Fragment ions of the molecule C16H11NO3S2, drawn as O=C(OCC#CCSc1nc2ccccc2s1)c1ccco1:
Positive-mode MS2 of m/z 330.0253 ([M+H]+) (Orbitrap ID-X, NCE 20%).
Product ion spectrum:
Ion m/z	rel. int.	assignment
95.0126	33	C5H3O2+
163.0387	39	C9H7O3+
218.0091	100	C11H8NS2+
330.0248	15	C16H12NO3S2+
